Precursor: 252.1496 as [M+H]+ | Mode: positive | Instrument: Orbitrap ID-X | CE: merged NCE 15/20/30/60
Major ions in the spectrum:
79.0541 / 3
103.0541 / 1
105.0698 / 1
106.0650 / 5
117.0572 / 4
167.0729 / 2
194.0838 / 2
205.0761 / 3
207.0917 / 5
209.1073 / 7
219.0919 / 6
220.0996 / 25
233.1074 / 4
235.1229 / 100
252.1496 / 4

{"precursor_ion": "C16H18N3+", "fragments": "235.1229 C16H15N2+, 220.0996 C15H12N2+, 209.1073 C14H13N2+", "formula": "C16H17N3", "rdbe": "10", "name": "(R)-1-(7-METHYL-1-PHENYL-1H-BENZO[D]IMIDAZOL-2-YL)ETHANAMINE", "smiles": "c1ccc(C)c2c1nc(C(C)N)n2-c1ccccc1"}
